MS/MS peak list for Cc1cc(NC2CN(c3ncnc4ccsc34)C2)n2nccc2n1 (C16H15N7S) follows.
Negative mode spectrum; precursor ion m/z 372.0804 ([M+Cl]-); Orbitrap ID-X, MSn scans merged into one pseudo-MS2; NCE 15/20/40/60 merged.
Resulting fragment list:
m/z          intensidade  atribuição
--------------------------------------
132.0567     0.10         C7H6N3-
146.0721     0.12         C8H8N3-
147.0675     0.38         C7H7N4-
150.0126     0.27         C6H4N3S-
171.0676     0.08         C9H7N4-
173.0830     0.28         C9H9N4-
176.0288     0.07         C8H6N3S-
336.1031     1.00         C16H14N7S-
